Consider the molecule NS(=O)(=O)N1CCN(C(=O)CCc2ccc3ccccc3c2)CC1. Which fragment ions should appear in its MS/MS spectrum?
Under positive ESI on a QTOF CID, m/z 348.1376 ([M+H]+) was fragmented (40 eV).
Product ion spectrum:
87.0921 372
115.0541 28
141.0703 999
149.0390 45
153.0693 24
155.0851 186
183.0806 153
CCS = 181.5
